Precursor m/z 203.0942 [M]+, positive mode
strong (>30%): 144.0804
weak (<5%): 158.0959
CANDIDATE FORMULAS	C12H13NO2 (+0.6 ppm), C5H13N7S (-2.8 ppm), C7H14ClN5 (+4.8 ppm)
FORMULA	C12H13NO2
FRAGMENTS	144.0804 C10H10N+
GROUPS	carboxylic acid; benzene ring; indole
SMILES	Cc1ccc2c(CCC(=O)O)c[nH]c2c1
INSTRUMENT	Orbitrap ID-X
COLLISION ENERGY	30% (normalized)
